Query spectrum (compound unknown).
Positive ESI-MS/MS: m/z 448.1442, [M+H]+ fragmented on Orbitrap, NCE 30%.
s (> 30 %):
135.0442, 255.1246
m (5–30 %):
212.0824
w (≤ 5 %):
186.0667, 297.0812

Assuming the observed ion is [M+H]+, M is 448.1442 - 1.0073 = 447.1369 Da.
122 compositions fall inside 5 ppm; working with C23H21N5O3S (+0.9 ppm; RDBE 16).
Assign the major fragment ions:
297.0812 C15H13N4OS+, loss of C8H9NO2
255.1246 C14H15N4O+, loss of C9H7NO2S
212.0824 C12H10N3O+, loss of C11H12N2O2S
135.0442 C8H7O2+, loss of C15H15N5OS; methylenedioxybenzyl or methoxybenzoyl
These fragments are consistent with Amuvatinib, C23H21N5O3S (S=C(NCc1ccc2c(c1)OCO2)N1CCN(c2ncnc3c2oc2ccccc23)CC1).
